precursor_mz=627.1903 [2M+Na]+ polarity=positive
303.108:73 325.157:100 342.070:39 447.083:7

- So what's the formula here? C12H13F3N4O2
- Assign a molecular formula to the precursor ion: C24H26F6N8NaO4+
- MS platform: Bruker timsTOF Pro 2
- CE: 20 eV
- Collision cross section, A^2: 231.6
